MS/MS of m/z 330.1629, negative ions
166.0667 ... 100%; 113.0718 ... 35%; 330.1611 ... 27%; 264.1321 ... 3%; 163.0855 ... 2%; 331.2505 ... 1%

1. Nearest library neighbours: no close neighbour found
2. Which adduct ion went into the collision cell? [M-H]-
3. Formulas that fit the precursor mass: C10H24ClF2N7O (+0.9 ppm), C18H22FN3O2 (+1.7 ppm), C11H19F2N9O (+6.4 ppm), C13H28F2NO4P (-6.7 ppm), C9H26ClN7O4 (-10.0 ppm); 37 CHNOPSFCl formulas within 10 ppm
4. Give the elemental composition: C18H22FN3O2
5. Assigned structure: CC(C)C(NC(=O)CCc1ccc(F)cc1)c1nc(C2CC2)no1
6. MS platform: Bruker timsTOF Pro 2
7. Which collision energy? 20/40/60 eV combined
8. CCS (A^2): 183.2
